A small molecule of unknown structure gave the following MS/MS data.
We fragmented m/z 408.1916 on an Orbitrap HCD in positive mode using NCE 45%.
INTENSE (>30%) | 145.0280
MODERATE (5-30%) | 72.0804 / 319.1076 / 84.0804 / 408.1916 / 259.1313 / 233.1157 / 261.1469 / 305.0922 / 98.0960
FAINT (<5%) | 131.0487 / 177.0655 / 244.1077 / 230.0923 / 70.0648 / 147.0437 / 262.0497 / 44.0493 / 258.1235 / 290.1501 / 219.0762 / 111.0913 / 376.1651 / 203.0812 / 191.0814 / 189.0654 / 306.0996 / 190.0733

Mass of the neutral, [M+H]+ basis: 408.1916 - 1.0073 = 407.1843 Da
Candidates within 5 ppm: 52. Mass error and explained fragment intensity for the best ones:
C23H25N3O4 -0.4 ppm, 100%
C18H26ClN7O2 +1.7 ppm, 100%
C16H25N9O2S -2.1 ppm, 100%
Candidate C23H25N3O4 preferred (-0.4 ppm, RDBE 13); candidates such as C18H26ClN7O2 achieve the same coverage only with more heteroatom kinds.
Interpretation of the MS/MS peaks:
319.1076 C19H15N2O3+, loss of C4H11NO
305.0922 C18H13N2O3+, loss of C5H13NO
244.1077 C13H14N3O2+, loss of C10H12O2
230.0923 C12H12N3O2+, loss of C11H14O2
177.0655 C9H9N2O2+, loss of C14H17NO2
145.0280 C9H5O2+, loss of C14H21N3O2
98.0960 C6H12N+, loss of C17H14N2O4
84.0804 C5H10N+, loss of C18H16N2O4
72.0804 C4H10N+, loss of C19H16N2O4
Observed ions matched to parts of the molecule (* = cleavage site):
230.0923 *Nc1cc(C(=O)OC)ccc1N1CCN(*)CC1
145.0280 *C(=O)c1cc2ccccc2o1
98.0960 *CCN(CC)CC*
Pretty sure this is CCN1CCN(c2ccc(C(=O)OC)cc2NC(=O)c2cc3ccccc3o2)CC1 - formula checks out as C23H25N3O4.
